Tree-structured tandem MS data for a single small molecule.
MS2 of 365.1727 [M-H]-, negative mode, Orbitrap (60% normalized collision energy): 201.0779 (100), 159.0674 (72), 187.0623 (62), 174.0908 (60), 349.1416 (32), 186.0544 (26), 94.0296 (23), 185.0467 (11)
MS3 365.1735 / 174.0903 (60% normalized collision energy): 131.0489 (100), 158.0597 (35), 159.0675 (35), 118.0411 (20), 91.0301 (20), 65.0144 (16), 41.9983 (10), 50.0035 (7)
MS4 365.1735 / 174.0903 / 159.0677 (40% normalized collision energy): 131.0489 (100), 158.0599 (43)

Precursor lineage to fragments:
C19H21N6O2-, minus C10H11N2O2 gives C9H10N4-, minus CH3 gives C8H7N4-
Formula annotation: C19H22N6O2
What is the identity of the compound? N-[2-(dimethylamino)-1H-1,3-benzodiazol-5-yl]-5-(morpholin-4-yl)pyridine-3-carboxamide
2D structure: CN(C)c1nc2ccc(NC(=O)c3cncc(N4CCOCC4)c3)cc2[nH]1
